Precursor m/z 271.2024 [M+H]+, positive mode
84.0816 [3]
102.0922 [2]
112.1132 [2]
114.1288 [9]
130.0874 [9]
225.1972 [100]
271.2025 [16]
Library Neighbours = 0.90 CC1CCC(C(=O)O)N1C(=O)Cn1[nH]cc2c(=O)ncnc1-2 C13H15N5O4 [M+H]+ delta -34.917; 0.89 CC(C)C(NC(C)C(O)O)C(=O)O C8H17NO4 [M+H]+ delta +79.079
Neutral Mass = 270.1943
Formula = C14H26N2O3
Smiles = CCCC(NCC(=O)N1CC(C)CC(C)C1)C(=O)O
Instrument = Bruker timsTOF Pro 2
Collision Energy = 20 eV
Ccs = 170.3
